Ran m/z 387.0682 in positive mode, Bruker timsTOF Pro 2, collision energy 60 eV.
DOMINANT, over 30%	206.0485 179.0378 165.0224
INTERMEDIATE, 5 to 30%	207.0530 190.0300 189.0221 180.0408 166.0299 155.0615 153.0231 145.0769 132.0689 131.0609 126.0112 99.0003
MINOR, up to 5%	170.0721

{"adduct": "[M+H]+", "formula": "C18H15ClN4O2S", "smiles": "Cc1cc(NS(=O)(=O)c2cccc(CC#N)c2)n(-c2cccc(Cl)c2)n1", "name": "N-[1-(3-chlorophenyl)-3-methyl-1H-pyrazol-5-yl]-3-(cyanomethyl)benzene-1-sulfonamide"}
